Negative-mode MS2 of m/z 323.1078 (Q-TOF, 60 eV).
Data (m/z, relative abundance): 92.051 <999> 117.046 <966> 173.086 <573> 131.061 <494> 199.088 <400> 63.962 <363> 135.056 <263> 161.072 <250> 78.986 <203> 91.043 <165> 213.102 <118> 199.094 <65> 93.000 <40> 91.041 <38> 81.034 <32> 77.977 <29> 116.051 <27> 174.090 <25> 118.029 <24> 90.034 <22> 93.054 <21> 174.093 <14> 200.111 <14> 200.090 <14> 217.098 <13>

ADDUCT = [M-H]-
FORMULA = C15H20N2O4S
SMILES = CC1CC1C(=O)Nc1ccc(C(=O)NCCS(C)(=O)=O)cc1
